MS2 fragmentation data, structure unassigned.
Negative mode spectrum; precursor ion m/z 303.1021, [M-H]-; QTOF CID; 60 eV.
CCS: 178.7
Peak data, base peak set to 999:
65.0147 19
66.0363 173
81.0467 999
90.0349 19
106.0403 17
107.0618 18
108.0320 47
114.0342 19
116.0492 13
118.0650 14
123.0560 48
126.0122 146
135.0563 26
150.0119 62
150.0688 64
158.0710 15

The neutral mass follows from [M-H]- as 303.1021 + 1.0073 = 304.1094 Da.
Formula: C15H17ClN4O, +0.9 ppm, RDBE 9 (one of 53 candidates at 10 ppm).
Formulas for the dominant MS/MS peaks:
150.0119 C8H5ClN-, loss of C7H11N3O
126.0122 C6H5ClN-, loss of C9H11N3O
123.0560 C6H7N2O-, loss of C9H9ClN2
81.0467 C4H5N2-, loss of C11H11ClN2O
66.0363 C4H4N-, loss of C11H12ClN3O
Likely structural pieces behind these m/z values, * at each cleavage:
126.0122 *N(*)c1cccc(Cl)c1
81.0467 *c1cc(C)n[nH]1
Solution: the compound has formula C15H17ClN4O and SMILES Cc1cc(C(=O)N2CCN(c3cccc(Cl)c3)CC2)[nH]n1.
